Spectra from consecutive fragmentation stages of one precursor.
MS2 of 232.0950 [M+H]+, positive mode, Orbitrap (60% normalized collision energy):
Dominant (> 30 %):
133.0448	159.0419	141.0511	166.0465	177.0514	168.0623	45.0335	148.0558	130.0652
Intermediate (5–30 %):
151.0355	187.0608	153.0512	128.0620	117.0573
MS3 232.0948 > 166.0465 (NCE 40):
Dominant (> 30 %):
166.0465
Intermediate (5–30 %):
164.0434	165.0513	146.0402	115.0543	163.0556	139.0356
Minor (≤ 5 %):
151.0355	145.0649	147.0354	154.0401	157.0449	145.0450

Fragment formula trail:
C11H13F3NO+ -(C2H7FO)-> C9H6F2N+
Provide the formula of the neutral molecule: C11H12F3NO. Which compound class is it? Oxazinanes / Morpholines. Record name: Flumexadol. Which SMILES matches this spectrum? C1COC(c2cccc(C(F)(F)F)c2)CN1.
